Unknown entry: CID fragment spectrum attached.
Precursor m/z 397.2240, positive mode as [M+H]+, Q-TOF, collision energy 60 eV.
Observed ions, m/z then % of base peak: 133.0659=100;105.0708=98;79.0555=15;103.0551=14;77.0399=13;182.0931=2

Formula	C22H28N4O3
Groups	amide, aniline nitrogen, benzene ring, piperidine, morpholine
Name	2-[1-(2,4-dimethylbenzoyl)piperidin-3-yl]-5-(morpholin-4-yl)-2,3-dihydropyridazin-3-one
Smiles	Cc1ccc(C(=O)N2CCCC(n3ncc(N4CCOCC4)cc3=O)C2)c(C)c1
